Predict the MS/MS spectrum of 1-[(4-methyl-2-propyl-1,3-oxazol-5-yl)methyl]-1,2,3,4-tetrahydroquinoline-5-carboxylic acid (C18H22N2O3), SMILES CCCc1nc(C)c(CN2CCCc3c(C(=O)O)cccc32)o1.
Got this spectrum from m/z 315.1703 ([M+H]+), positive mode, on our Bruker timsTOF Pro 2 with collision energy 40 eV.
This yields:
96.0451[13%] (C5H6NO+), 110.0605[31%] (C6H8NO+), 126.0918[42%] (C7H12NO+),
131.0733[10%] (C9H9N+), 138.0919[22%] (C8H12NO+), 139.0995[50%] (C8H13NO+),
144.0814[12%] (C10H10N+), 156.0813[8%] (C11H10N+), 172.0762[11%] (C11H10NO+),
182.0970[12%], 190.0867[49%] (C11H12NO2+), 200.0713[9%],
210.0920[8%] (C14H12NO+), 228.1024[100%], 230.1056[25%] (C13H14N2O2+)
Ion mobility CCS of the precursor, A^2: 176.8
